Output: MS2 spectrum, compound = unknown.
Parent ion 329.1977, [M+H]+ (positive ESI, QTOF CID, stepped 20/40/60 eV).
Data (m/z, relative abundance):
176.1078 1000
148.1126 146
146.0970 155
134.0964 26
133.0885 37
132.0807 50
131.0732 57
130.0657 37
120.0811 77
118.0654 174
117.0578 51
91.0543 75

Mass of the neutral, [M+H]+ basis: 329.1977 - 1.0073 = 328.1904 Da
Mass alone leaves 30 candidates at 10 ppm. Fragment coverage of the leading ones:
C18H24N4O2 +1.5 ppm, 100%
C15H25FN4O3 -2.0 ppm, 98%
C13H25ClN8 +4.1 ppm, 98%
C11H21FN10O +6.2 ppm, 100%
Parsimony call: C18H24N4O2 (+1.5 ppm, RDBE 9) beats C11H21FN10O, which covers the fragments equally but needs more heteroatom kinds.
Candidate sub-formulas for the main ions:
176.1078 C11H14NO+, loss of C7H11N3O
148.1126 C10H14N+, loss of C8H11N3O2
146.0970 C10H12N+, loss of C8H13N3O2
131.0732 C9H9N+, loss of C9H16N3O2
120.0811 C8H10N+, loss of C10H15N3O2
118.0654 C8H8N+, loss of C10H17N3O2
91.0543 C7H7+, loss of C11H18N4O2; benzyl/tropylium
With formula C18H24N4O2, the structure that explains the spectrum is OC1CC(NCc2ccccc2N2CCOCC2)C1n1cccn1.
